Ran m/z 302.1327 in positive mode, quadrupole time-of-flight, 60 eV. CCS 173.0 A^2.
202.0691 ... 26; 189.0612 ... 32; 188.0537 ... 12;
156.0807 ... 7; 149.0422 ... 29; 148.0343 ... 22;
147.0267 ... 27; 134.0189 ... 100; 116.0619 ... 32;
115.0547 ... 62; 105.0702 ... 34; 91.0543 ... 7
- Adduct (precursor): [M+H]+
- Which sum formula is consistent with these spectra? C16H19N3OS
- Assign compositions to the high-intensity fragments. 202.0691 C12H12NS+; 189.0612 C11H11NS+; 188.0537 C11H10NS+
- Elucidated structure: Cc1sc(CCNC(=O)NC2CC2)nc1-c1ccccc1
